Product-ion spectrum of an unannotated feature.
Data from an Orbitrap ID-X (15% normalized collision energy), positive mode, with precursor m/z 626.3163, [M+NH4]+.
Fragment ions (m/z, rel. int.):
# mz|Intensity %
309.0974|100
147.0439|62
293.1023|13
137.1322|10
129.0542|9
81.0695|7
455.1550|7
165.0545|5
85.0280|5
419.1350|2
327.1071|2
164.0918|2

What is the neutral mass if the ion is [M+NH4]+? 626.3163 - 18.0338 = 608.2825 Da.
265 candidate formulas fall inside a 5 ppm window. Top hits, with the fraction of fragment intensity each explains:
C25H45FN6O6S2 -0.2 ppm, 96%
C27H42FN8O3PS +0.4 ppm, 99%
C36H40N4O3S +0.6 ppm, 95%
C23H39F3N10O4S -0.6 ppm, 95%
C31H44O12 -1.3 ppm, 99%
Parsimony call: C31H44O12 (-1.3 ppm, RDBE 10) beats C27H42FN8O3PS, which covers the fragments equally but needs more heteroatom kinds.
Diagnostic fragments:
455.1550 C21H27O11+, loss of C10H21NO
309.0974 C15H17O7+, loss of C16H31NO5
293.1023 C15H17O6+, loss of C16H31NO6
147.0439 C9H7O2+, loss of C22H41NO10; coumaroyl acylium
137.1322 C10H17+, loss of C21H31NO12
129.0542 C6H9O3+, loss of C25H39NO9
81.0695 C6H9+, loss of C25H39NO12
Which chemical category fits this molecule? Lipids and lipid-like molecules > Prenol lipids > Terpene glycosides
Primary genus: Ligustrum
Confirmed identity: ligurobustoside C, C31H44O12, C(COC1OC(CO)C(OC(=O)C=Cc2ccc(O)cc2)C(OC2OC(C)C(O)C(O)C2O)C1O)=C(C)CCC=C(C)C
Stereochemistry: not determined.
